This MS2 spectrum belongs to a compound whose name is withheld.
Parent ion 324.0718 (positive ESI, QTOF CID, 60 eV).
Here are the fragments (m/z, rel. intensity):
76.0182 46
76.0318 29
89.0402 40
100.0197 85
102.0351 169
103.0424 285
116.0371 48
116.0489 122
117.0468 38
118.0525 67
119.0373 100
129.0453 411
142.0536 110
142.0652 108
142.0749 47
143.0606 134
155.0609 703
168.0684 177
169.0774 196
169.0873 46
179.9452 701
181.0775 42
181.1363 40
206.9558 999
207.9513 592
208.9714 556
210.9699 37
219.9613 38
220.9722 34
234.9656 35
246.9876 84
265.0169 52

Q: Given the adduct [M+H]+, what is the neutral mass? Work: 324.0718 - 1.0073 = 323.0645 Da.
Elemental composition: C14H18BrN3O, +3.7 ppm, RDBE 7.
Diagnostic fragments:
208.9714 C8H6BrN2+, loss of C6H13NO
206.9558 C8H4BrN2+, loss of C6H15NO
179.9452 C7H3BrN+, loss of C7H16N2O
169.0774 C11H9N2+, loss of C3H10BrNO
155.0609 C10H7N2+, loss of C4H12BrNO
129.0453 C8H5N2+, loss of C6H14BrNO
103.0424 C7H5N+, loss of C7H14BrN2O
Annotated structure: 3-bromo-4-{4-[(2-hydroxyethyl)amino]piperidin-1-yl}benzonitrile (C14H18BrN3O), N#Cc1ccc(N2CCC(NCCO)CC2)c(Br)c1
